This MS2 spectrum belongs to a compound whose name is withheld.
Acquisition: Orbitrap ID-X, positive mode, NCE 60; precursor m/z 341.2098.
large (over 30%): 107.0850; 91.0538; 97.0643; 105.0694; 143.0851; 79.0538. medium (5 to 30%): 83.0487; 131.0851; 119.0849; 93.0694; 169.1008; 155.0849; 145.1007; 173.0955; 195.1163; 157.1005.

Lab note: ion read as [M+H-H2O]+, so M = 341.2098 + 17.0033 = 358.2131 Da.
17 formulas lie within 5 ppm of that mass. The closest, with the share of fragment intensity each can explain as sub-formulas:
C15H27FN6O3 +0.6 ppm, 88%
C20H29F3O2 +3.1 ppm, 88%
C22H30O4 -3.7 ppm, 100%
C18H26N6O2 +3.8 ppm, 100%
Tied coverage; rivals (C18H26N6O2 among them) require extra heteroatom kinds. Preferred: C22H30O4, -3.7 ppm, RDBE 8.
Observed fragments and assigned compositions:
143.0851 C11H11+, loss of C11H18O3
107.0850 C8H11+, loss of C14H18O3
105.0694 C8H9+, loss of C14H20O3
97.0643 C6H9O+, loss of C16H20O2
91.0538 C7H7+, loss of C15H22O3
83.0487 C5H7O+, loss of C17H22O2
79.0538 C6H7+, loss of C16H22O3
The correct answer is Canrenoic acid, C22H30O4, SMILES CC12CCC(=O)C=C1C=CC1C2CCC2(C)C1CCC2(O)CCC(=O)O.
